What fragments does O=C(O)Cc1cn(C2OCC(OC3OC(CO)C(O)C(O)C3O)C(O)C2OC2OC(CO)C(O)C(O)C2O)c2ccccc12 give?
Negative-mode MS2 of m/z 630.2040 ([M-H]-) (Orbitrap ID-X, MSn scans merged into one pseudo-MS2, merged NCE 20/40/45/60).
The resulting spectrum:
idx mass/charge RA
1 55.0187 9
2 57.0343 2
3 59.0135 12
4 71.0135 11
5 85.0293 11
6 89.0241 5
7 101.0241 10
8 113.0242 9
9 128.0504 6
10 130.0660 100
11 262.1072 4
12 630.2021 4
